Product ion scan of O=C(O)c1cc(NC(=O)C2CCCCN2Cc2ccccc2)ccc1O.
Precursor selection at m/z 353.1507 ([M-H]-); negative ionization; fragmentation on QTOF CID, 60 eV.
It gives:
78.035|0.07(C5H4N-) 93.035|0.28(C6H5O-) 106.030|0.13(C6H4NO-) 107.038|1.00(C6H5NO-) 118.028|0.07(C7H4NO-) 134.024|0.56(C7H4NO2-) 144.044|0.03(C9H6NO-) 146.061|0.15(C9H8NO-)
Collision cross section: 260.6
